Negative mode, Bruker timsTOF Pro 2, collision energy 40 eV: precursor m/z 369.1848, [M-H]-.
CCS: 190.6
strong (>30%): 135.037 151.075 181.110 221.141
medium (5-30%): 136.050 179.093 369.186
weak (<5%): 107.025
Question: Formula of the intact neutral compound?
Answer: C19H23FN6O
Question: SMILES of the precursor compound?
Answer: CN(C)c1nc(CN(C)C2CCN(c3cccc(F)c3C#N)C2)cc(=O)[nH]1
